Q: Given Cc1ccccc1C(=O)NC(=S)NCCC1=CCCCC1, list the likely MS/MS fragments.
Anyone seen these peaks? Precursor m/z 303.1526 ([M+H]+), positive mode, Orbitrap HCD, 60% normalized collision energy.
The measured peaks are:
- 30-100%: 91.0539 119.0488
- 5-30%: 67.0539 93.0695 109.0644 136.0753
- 0-5%: 109.1009
